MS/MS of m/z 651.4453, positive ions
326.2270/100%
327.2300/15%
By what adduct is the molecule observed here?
[2M+H]+
Neutral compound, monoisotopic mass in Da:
325.2188
Chemical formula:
C17H31N3OS
Compute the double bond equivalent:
4
MS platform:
Bruker timsTOF Pro 2
Energy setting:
40 eV
Collision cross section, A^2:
265.1
